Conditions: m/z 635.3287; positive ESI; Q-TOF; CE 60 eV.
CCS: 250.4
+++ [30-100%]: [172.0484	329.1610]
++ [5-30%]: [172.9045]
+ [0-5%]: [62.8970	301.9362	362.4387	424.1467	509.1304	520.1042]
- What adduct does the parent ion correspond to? [2M+Na]+
- Which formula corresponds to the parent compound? C15H22N4O3
- Top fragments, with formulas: 172.0484 C7H7N3NaO+
- What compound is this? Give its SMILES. Cc1cc(NC(=O)N2CC(C)OC3(CCOC3)C2)nnc1C
